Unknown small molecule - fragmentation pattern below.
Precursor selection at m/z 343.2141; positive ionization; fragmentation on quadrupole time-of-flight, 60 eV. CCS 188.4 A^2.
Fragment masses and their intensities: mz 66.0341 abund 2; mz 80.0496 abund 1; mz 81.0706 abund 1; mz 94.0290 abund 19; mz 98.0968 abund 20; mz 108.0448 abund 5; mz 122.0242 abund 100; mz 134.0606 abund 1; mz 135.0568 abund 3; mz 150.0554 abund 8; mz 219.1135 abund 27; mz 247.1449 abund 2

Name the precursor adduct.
[M+H]+
Fragment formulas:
219.1135 C12H15N2O2+; 150.0554 C8H8NO2+; 122.0242 C6H4NO2+; 98.0968 C6H12N+; 94.0290 C5H4NO+
m/z 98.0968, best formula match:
C6H12N+
Elemental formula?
C19H26N4O2
Inferred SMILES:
O(CC)c1ccc(C(=O)N2CCCCC2Cn2nc(C)cc2C)cn1
What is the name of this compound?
5-{2-[(3,5-dimethyl-1H-pyrazol-1-yl)methyl]piperidine-1-carbonyl}-2-ethoxypyridine
